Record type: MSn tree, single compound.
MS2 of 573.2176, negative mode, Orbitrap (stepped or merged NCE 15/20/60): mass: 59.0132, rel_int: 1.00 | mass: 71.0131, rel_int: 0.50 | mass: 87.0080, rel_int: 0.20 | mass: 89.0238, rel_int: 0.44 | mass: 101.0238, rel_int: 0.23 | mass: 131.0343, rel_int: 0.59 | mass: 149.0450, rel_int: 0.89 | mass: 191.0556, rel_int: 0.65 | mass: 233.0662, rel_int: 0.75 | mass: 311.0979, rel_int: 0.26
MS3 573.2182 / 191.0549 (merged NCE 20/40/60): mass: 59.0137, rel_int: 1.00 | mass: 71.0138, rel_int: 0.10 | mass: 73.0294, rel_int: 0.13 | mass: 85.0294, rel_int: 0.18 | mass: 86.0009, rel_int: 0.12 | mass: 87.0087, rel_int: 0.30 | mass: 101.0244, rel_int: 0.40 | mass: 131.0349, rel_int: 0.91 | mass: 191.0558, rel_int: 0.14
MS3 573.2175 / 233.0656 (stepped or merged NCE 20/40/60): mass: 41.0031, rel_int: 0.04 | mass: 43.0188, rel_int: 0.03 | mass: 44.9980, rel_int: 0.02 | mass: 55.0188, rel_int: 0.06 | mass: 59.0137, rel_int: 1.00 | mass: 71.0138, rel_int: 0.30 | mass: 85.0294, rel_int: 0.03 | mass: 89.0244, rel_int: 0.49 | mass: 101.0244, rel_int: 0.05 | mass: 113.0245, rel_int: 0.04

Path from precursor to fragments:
C26H37O14-, minus C19H26O8 gives C7H11O6-
C26H37O14-, minus C17H24O7 gives C9H13O7-
Question: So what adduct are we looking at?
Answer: [M+HCOO]-
Question: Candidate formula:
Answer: C25H36O12
Question: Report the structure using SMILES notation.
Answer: OCC=CC#CC#CC=CCCC(CCO)OC1OC(CO)C(O)C(O)C1OC1OCC(O)C(O)C1O
Question: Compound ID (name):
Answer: Coreoside b
